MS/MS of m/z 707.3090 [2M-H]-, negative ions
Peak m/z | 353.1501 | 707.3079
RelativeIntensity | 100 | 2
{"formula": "C20H22N2O4", "precursor_ion": "C40H43N4O8-", "fragments": "353.1501 C20H21N2O4-", "instrument": "Bruker timsTOF Pro 2", "collision_energy": "20 eV", "ccs": "258.6"}
